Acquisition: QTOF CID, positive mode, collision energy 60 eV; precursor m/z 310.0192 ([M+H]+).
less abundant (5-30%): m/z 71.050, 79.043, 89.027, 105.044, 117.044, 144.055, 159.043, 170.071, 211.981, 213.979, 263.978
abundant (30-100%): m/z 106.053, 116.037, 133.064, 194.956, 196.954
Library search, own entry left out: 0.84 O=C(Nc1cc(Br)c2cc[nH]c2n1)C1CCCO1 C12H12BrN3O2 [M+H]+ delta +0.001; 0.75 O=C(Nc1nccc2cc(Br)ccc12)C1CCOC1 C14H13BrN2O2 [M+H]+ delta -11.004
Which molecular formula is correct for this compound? C12H12BrN3O2
Identify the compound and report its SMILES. O=C(Nc1ncc2[nH]ccc2c1Br)C1CCCO1
